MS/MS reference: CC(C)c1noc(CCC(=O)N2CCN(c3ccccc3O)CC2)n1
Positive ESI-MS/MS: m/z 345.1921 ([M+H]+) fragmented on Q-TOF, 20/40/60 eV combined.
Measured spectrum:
345.193,100%[C18H25N4O3+]  179.119,25%[C10H15N2O+]  125.035,24%[C5H5N2O2+]  136.076,23%[C8H10NO+]  261.124,21%  167.082,11%[C8H11N2O2+]  124.076,10%[C7H10NO+]  177.103,8%[C10H13N2O+]  126.056,8%  190.087,7%[C11H12NO2+]
120.045,5%[C7H6NO+]  233.129,5%[C13H17N2O2+]  236.140,4%[C12H18N3O2+]  122.061,4%[C7H8NO+]  259.108,4%  98.060,3%[C5H8NO+]  176.095,3%[C10H12N2O+]  302.150,3%[C16H20N3O3+]  134.061,3%[C8H8NO+]  91.054,3%
